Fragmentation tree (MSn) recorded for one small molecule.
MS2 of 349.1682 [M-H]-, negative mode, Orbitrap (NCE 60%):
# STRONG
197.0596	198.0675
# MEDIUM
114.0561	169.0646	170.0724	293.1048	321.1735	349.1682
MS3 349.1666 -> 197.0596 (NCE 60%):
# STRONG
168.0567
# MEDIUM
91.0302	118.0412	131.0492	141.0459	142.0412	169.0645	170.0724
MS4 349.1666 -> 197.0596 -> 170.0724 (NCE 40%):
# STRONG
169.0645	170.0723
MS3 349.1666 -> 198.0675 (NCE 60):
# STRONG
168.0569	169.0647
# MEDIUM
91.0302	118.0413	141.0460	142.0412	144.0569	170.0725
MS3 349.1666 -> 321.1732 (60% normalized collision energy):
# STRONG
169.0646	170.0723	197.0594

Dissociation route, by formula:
C20H21N4O2- -(C9H14NO)-> C11H7N3O-
C20H21N4O2- -(C9H13NO)-> C11H8N3O-
C20H21N4O2- -(CO)-> C19H21N4O-
Q: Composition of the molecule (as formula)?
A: C20H22N4O2
Q: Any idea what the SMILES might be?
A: O=C(CC1CC2CCC(C1)N2)Nc1ccc2nc(-c3ccco3)[nH]c2c1
